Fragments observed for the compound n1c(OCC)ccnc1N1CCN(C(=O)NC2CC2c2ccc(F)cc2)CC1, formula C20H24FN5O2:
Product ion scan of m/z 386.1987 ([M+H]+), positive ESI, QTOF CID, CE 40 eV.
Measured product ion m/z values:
96.045: 24 "C5H6NO+"
138.067: 100 "C6H8N3O+"
164.082: 43
165.078: 37
166.098: 37
181.109: 13 "C8H13N4O+"
193.109: 19 "C9H13N4O+"
207.088: 77 "C9H11N4O2+"
209.140: 47 "C10H17N4O+"
235.119: 63 "C11H15N4O2+"
Collision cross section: 186.9
